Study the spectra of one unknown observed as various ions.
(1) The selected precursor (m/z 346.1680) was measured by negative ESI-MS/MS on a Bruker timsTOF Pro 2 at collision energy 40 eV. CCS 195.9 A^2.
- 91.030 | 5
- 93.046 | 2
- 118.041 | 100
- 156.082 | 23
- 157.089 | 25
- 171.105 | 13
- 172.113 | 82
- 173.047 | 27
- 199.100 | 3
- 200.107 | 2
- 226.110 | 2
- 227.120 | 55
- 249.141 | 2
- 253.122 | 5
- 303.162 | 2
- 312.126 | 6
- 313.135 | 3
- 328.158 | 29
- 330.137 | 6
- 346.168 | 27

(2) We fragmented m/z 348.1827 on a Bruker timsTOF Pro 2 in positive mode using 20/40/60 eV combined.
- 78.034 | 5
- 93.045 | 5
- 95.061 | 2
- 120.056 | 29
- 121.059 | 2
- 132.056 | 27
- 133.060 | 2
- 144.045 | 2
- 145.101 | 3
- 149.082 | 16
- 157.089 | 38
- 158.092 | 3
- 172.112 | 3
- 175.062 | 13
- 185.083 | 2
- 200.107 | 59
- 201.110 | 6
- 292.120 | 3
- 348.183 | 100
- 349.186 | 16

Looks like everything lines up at 347.1753 from 346.1680 as [M-H]-; 347.1754 from 348.1827 as [M+H]+ neutral.
Question: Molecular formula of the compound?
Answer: C20H21N5O
Question: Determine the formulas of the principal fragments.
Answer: from the [M-H]- precursor, 328.158 C20H18N5-; 227.120 C14H15N2O-; 173.047 C8H5N4O-; 172.113 C12H14N-; 118.041 C6H4N3-
Question: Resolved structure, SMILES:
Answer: CC(C)(C)c1ccc2cc(C(=O)NCc3nnc4ccccn34)[nH]c2c1
